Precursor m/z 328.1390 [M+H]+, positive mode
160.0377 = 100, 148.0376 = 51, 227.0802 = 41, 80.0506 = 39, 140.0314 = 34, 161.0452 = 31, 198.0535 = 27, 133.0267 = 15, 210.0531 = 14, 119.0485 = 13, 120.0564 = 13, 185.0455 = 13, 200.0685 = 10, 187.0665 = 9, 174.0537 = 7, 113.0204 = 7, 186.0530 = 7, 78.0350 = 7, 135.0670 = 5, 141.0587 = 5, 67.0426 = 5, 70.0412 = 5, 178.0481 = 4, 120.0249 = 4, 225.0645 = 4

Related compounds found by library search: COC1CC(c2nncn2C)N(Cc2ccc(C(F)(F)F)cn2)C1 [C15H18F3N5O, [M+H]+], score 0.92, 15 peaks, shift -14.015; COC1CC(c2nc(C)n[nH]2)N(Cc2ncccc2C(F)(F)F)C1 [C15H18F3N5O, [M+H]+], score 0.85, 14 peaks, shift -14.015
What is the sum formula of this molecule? C14H16F3N5O
Annotate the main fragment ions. 227.0802 C11H10F3N2+; 210.0531 C11H7F3N+; 200.0685 C10H9F3N+; 198.0535 C10H7F3N+; 186.0530 C9H7F3N+; 174.0537 C8H7F3N+; 160.0377 C7H5F3N+; 148.0376 C6H5F3N+
Please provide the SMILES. COC1CC(c2ncn[nH]2)N(Cc2ccc(C(F)(F)F)cn2)C1
Instrument: Bruker timsTOF Pro 2
Collision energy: 60 eV
CCS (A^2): 171.6
